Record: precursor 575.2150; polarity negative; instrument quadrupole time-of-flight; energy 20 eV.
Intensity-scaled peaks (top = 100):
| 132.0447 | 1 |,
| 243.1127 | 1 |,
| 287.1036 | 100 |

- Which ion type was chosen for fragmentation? [2M-H]-
- Deduce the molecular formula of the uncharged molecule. C15H16N2O4
- Functional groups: carboxylic acid; amide; pyridine; piperidine; furan
- Connectivity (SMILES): o1c(C(=O)N2CCCC(C(=O)O)C2)cc2nc(C)ccc12
